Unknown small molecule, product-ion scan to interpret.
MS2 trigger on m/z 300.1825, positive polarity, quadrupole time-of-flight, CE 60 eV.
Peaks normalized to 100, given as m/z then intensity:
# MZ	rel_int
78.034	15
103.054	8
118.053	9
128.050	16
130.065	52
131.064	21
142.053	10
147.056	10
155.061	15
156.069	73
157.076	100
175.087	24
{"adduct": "[M+H]+", "formula": "C16H21N5O", "rdbe": "9", "groups": "amide; aniline nitrogen; pyridine; pyrrolidine; imidazole", "smiles": "C1CCN(c2ncccc2C(=O)NCCCn2ccnc2)C1"}
